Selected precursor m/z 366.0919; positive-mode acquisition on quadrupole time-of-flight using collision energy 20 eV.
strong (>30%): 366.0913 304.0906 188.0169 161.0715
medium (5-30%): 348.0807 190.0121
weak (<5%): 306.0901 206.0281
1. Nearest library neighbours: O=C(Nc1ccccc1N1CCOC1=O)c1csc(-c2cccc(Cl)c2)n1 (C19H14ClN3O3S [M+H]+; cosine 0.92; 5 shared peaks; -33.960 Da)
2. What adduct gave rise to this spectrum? [M+H]+
3. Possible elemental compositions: C19H12F5NO (+2.0 ppm), C8H16Cl2F3N9 (-3.2 ppm), C19H15N3O3S (+3.3 ppm), C16H19N3O3S2 (-5.9 ppm), C16H17Cl2N5O (+9.9 ppm); 123 CHNOPSFCl formulas within 10 ppm
4. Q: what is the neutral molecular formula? C19H15N3O3S
5. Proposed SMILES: n1c(C(=O)Nc2ccccc2N2CCOC2=O)csc1-c1ccccc1
